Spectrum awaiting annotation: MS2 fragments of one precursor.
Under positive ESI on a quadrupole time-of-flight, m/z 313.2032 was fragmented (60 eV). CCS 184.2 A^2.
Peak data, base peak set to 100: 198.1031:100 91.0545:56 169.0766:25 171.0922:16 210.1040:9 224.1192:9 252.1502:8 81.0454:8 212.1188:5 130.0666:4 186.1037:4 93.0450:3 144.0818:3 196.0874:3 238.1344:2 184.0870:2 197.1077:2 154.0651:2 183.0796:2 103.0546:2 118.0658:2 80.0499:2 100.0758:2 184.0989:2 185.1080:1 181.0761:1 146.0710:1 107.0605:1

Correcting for [M+H]+, the parent compound comes out at 313.2032 - 1.0073 = 312.1959 Da.
Candidates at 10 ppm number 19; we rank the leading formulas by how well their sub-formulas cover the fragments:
C18H24N4O +2.9 ppm, 100%
C11H21FN10 +7.9 ppm, 82%
C16H29N2O2P -2.4 ppm, 78%
C17H29ClN2O -2.9 ppm, 76%
C8H22F2N10O +4.2 ppm, 71%
Chosen: C18H24N4O. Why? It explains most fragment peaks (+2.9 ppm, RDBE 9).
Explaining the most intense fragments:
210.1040 C13H12N3+, loss of C5H13NO
198.1031 C12H12N3+, loss of C6H13NO
171.0922 C11H11N2+, loss of C7H14N2O
169.0766 C11H9N2+, loss of C7H16N2O
91.0545 C7H7+, loss of C11H18N4O; benzyl/tropylium
The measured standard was 2-{[1-(2-benzylpyrimidin-4-yl)piperidin-4-yl]amino}ethan-1-ol (C18H24N4O), SMILES c1cccc(Cc2nccc(N3CCC(NCCO)CC3)n2)c1.
